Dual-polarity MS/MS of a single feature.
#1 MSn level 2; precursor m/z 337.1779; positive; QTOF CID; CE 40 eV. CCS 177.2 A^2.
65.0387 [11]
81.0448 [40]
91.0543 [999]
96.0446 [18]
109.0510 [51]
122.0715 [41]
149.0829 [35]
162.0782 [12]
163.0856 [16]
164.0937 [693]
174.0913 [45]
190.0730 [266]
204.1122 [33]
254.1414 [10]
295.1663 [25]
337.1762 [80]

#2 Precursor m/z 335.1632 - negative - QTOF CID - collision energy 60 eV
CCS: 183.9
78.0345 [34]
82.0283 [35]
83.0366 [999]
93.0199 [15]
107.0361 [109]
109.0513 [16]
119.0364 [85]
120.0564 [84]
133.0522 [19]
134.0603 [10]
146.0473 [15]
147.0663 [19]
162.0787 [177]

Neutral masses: 336.1706 from 337.1779 as [M+H]+, 336.1705 from 335.1632 as [M-H]-.
MolecularFormula: C18H20N6O. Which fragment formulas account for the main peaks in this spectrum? from the [M+H]+ precursor, 174.0913 C11H12NO+; 164.0937 C7H10N5+; 149.0829 C7H9N4+; 91.0543 C7H7+; 81.0448 C4H5N2+. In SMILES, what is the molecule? Cc1nc2ncnn2c(NC2CC(=O)N(Cc3ccccc3)C2)c1C.
